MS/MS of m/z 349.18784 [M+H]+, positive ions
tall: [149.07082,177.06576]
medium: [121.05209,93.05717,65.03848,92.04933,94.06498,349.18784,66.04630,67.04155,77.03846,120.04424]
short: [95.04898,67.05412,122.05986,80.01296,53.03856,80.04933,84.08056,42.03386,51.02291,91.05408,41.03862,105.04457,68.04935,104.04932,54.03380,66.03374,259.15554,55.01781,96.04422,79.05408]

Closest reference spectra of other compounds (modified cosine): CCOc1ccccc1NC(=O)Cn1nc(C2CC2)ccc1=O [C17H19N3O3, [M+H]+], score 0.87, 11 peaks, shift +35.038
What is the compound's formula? C17H24N4O4
Key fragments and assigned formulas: 177.06576 C9H9N2O2+; 149.07082 C8H9N2O+; 121.05209 C7H7NO+
Key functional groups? amide; carbamate; piperidine
Molecular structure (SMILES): CCOC(=O)N1CCC(NC(=O)Cn2nc(C3CC3)ccc2=O)CC1
Which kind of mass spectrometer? Orbitrap ID-X, MSn scans merged into one pseudo-MS2
Which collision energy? stepped or merged NCE 15/20/40/60
